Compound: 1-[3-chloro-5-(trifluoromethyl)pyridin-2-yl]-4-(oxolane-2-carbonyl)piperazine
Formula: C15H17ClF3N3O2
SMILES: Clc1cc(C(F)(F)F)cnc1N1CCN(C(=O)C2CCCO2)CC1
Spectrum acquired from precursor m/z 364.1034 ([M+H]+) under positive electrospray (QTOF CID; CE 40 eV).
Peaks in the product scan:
71.050,193 C4H7O+
223.025,999 C8H7ClF3N2+
249.041,36 C10H9ClF3N2+
250.035,33 C9H8ClF3N3+
264.051,26 C10H10ClF3N3+
266.067,327 C10H12ClF3N3+
Ion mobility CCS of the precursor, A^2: 179.1
